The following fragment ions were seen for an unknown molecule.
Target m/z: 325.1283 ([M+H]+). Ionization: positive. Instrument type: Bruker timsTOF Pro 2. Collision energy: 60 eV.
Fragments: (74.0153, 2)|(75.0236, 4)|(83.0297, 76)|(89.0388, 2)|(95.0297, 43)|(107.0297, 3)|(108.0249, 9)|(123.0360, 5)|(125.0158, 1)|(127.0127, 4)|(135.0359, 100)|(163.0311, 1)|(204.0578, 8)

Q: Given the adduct [M+H]+, what is the neutral mass? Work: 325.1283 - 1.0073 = 324.1210 Da.
Formula: C15H15F3N4O, +3.8 ppm, RDBE 9 (one of 51 candidates at 10 ppm).
Interpreting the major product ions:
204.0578 C10H7FN3O+, loss of C5H9F2N
108.0249 C6H3FN+, loss of C9H13F2N3O
95.0297 C6H4F+, loss of C9H12F2N4O
83.0297 C5H4F+, loss of C10H12F2N4O
These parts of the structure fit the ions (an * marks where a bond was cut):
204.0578 *C(=O)c1nc(C)n(-c2ccc(F)cc2)n1
95.0297 *c1ccc(F)cc1
In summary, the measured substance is Cc1nc(C(=O)N(CC(F)F)C2CC2)nn1-c1ccc(F)cc1, of composition C15H15F3N4O.
